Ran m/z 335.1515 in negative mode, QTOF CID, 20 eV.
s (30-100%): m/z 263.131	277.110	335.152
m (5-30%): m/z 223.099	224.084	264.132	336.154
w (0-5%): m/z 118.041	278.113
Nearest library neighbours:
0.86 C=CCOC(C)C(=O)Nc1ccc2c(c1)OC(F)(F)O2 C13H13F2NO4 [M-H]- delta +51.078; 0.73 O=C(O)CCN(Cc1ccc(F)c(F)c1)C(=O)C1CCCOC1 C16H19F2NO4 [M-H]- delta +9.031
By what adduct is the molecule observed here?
[M-H]-
Neutral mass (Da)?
336.1586
Composition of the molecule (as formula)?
C19H20N4O2
Exercise: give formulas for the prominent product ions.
277.110 C16H13N4O-; 263.131 C16H15N4-; 223.099 C13H11N4-; 118.041 C6H4N3-
Assigned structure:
C=CCOC(C)C(=O)Nc1ccc(Cc2nnc3ccccn23)cc1
